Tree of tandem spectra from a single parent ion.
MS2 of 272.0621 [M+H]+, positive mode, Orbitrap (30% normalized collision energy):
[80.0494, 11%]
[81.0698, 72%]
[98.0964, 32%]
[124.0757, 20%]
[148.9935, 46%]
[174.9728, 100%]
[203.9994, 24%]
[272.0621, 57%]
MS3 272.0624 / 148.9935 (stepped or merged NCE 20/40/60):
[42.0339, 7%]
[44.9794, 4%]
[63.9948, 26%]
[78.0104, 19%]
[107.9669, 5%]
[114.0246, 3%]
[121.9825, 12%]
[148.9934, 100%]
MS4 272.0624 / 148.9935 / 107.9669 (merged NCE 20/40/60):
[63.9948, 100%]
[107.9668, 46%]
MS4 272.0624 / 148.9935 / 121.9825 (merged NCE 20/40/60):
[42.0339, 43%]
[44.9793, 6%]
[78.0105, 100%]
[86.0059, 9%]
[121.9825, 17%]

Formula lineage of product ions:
C11H15ClN3OS+, minus C7H9NO gives C4H6ClN2S+, minus C2H3N gives C2H3ClNS+
C11H15ClN3OS+, minus C7H9NO gives C4H6ClN2S+, minus CHN gives C3H5ClNS+
Q: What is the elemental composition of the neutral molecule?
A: C11H14ClN3OS
Q: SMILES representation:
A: Cc1nsc(NC(=O)N2CC3CCCC32)c1Cl
